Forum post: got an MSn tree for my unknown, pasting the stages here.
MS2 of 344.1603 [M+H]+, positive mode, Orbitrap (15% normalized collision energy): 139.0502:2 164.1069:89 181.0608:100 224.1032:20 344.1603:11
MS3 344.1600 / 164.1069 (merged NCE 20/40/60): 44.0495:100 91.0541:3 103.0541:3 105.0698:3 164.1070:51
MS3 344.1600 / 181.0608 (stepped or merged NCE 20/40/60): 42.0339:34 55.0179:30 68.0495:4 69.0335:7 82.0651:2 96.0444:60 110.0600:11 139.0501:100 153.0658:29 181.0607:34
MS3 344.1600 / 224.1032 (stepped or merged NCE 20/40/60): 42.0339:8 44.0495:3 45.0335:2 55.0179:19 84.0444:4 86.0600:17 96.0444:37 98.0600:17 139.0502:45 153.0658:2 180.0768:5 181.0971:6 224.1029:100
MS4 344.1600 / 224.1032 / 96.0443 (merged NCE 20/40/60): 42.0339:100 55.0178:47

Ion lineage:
C18H22N3O4+, minus C8H8N2O3 gives C10H14NO+
C18H22N3O4+, minus C10H13NO gives C8H9N2O3+
C18H22N3O4+, minus C8H8O gives C10H14N3O3+, minus C5H8N2O2 gives C5H6NO+
1. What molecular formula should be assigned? C18H21N3O4
2. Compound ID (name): 6-methyl-5-[3-oxo-3-(3-phenylmorpholin-4-yl)propyl]-1,2,3,4-tetrahydropyrimidine-2,4-dione
3. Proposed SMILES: C(CC(=O)N1CCOCC1c1ccccc1)c1c(C)[nH]c(=O)[nH]c1=O
